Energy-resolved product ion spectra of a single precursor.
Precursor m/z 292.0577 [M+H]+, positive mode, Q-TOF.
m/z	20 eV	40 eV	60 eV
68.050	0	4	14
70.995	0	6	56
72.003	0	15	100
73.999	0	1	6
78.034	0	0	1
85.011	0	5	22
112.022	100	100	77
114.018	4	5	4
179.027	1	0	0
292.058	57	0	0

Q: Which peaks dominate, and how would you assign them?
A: 112.022 C5H6NS+
Q: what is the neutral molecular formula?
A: C13H13N3OS2
Q: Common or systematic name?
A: 6-ethyl-3-[(4-methyl-1,3-thiazol-2-yl)methyl]-3H,4H-thieno[2,3-d]pyrimidin-4-one
Q: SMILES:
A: c1nc2sc(CC)cc2c(=O)n1Cc1nc(C)cs1
